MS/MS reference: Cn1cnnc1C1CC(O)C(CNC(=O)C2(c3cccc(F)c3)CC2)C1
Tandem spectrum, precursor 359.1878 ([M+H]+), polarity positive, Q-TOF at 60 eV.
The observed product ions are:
-----
77.0394 / 44
79.0550 / 38
83.0300 / 27
84.0561 / 47 [C3H6N3+]
94.0658 / 20
109.0454 / 404 [C7H6F+]
115.0547 / 919 [C9H7+]
133.0456 / 525 [C9H6F+]
134.0715 / 22 [C7H8N3+]
135.0611 / 1000 [C9H8F+]
146.0718 / 66
147.0794 / 85 [C10H11O+]
148.0870 / 34 [C8H10N3+]
162.1031 / 120
-----
